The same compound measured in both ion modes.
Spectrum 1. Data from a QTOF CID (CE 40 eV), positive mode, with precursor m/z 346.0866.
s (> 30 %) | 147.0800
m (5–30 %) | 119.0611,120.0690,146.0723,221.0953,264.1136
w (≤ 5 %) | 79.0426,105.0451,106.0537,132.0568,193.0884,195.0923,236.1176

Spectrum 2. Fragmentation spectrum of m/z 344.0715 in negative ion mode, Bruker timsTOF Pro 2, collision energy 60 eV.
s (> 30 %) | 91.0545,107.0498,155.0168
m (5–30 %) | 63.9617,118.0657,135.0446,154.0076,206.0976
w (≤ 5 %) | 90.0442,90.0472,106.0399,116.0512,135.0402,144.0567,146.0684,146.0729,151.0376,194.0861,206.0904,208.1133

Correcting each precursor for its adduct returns 345.0793 from 346.0866 as [M+H]+, 345.0788 from 344.0715 as [M-H]-.
Predicted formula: C16H15N3O4S
Which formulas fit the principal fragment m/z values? from the [M+H]+ precursor, 146.0723 C8H8N3+, 119.0611 C7H7N2+
Propose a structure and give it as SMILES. Cc1cc(S(=O)(=O)Nc2ccc3c(C)n[nH]c3c2)ccc1C(=O)O
